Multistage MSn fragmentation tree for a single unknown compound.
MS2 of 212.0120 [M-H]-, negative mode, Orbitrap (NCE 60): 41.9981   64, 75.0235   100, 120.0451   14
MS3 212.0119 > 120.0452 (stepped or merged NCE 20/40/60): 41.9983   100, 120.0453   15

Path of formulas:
C9H7ClNO3- -(C2HClO2)-> C7H6NO-
Write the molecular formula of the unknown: C9H8ClNO3
Structural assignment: O=C(O)CNC(=O)c1cccc(Cl)c1
